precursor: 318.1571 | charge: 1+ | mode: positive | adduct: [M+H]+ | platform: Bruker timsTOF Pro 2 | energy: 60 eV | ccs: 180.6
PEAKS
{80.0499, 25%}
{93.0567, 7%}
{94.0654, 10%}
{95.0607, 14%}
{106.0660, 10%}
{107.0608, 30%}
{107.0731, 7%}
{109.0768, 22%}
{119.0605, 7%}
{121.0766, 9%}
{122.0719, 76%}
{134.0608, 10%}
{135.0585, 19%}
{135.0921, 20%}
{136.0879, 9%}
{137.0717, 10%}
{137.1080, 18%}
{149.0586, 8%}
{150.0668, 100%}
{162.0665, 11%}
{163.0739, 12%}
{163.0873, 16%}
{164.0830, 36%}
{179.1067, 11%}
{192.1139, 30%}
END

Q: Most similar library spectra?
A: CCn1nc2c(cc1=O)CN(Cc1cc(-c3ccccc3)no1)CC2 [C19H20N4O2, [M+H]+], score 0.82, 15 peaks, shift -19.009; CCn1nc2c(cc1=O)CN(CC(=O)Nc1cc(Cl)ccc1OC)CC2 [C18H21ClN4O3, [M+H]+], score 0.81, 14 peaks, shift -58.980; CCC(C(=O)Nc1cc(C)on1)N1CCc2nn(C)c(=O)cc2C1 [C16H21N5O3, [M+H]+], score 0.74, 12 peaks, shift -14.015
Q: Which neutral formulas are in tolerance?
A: C15H19N5O3 (+3.3 ppm), C11H24FNO8 (+3.9 ppm), C13H16FN9 (-4.6 ppm), C10H25F2N5S2 (-6.7 ppm); 31 CHNOPSFCl formulas within 10 ppm
Q: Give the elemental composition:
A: C15H19N5O3
Q: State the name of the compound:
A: 2-{2-ethyl-3-oxo-2H,3H,5H,6H,7H,8H-pyrido[4,3-c]pyridazin-6-yl}-N-(5-methyl-1,2-oxazol-3-yl)acetamide
Q: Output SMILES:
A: CCn1nc2c(cc1=O)CN(CC(=O)Nc1cc(C)on1)CC2
